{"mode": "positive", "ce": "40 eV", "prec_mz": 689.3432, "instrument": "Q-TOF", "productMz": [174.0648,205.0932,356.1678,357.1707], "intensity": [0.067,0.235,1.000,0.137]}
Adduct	[2M+Na]+
Neutral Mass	333.1776
Formula	C14H22F3N5O
